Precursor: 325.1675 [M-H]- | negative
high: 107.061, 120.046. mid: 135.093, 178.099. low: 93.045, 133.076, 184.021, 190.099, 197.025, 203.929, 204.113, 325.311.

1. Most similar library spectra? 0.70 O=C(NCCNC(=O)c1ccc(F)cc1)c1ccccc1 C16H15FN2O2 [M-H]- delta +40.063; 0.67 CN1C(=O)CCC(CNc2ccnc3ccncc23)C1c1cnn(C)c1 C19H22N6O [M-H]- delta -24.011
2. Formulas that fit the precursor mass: C18H22N4O2 (+1.5 ppm), C14H27FO7 (+2.1 ppm), C13H23ClN8 (+4.2 ppm); 34 CHNOPSFCl formulas within 10 ppm
3. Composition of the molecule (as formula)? C18H22N4O2
4. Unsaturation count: 10
5. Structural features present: amide, benzene ring, pyrimidine
6. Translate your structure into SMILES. Cc1ncc(C(=O)NCCNC(=O)c2ccccc2)c(C(C)C)n1
7. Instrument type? Bruker timsTOF Pro 2
8. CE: 40 eV
9. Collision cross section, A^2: 182.2
